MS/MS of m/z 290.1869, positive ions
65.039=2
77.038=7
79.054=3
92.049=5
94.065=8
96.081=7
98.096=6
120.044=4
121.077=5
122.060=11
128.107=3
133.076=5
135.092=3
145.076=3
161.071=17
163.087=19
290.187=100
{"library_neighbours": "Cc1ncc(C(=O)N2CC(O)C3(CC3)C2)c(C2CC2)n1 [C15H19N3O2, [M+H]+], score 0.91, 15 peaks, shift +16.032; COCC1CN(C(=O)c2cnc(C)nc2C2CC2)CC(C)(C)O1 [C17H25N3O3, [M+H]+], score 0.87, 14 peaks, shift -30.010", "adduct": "[M+H]+", "neutral_mass": "289.1790", "formula": "C16H23N3O2", "fragments": "163.087 C9H11N2O+; 161.071 C9H9N2O+; 122.060 C7H8NO+; 94.065 C6H8N+; 77.038 C6H5+", "rdbe": "7", "smiles": "COC1CCCN(C(=O)c2cnc(C)nc2C2CC2)CC1", "instrument": "Bruker timsTOF Pro 2", "collision_energy": "20/40/60 eV combined", "ccs": "171.7"}
